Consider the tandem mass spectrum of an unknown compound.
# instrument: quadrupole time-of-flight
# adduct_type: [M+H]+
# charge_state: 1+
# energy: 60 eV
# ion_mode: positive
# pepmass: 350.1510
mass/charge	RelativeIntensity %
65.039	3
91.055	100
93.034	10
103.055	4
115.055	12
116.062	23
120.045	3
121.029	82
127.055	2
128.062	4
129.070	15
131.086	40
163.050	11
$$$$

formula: C20H19N3O3
groups: amide; benzene ring
smiles: O=C(COc1ccc(-c2nnco2)cc1)NC(c1ccccc1)C1CC1
